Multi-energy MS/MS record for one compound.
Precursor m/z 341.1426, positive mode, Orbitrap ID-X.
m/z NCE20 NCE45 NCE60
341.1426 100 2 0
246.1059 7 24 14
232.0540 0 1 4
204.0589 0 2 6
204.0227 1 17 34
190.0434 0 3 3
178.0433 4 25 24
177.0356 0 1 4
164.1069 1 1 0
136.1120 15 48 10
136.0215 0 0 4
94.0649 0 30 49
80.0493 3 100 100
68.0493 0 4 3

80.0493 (C5H6N+) becomes the base peak at high energy, while 341.1426 (C18H21N4OS+) holds that role at low energy.
1. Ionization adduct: [M+H]+
2. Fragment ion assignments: 246.1059 C13H16N3S+; 204.0227 C9H6N3OS+; 178.0433 C8H8N3S+; 136.1120 C9H14N+; 94.0649 C6H8N+; 80.0493 C5H6N+
3. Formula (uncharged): C18H20N4OS
4. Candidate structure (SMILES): CC(C)CC(C(=O)Nc1nc(-c2cccnc2)cs1)n1cccc1
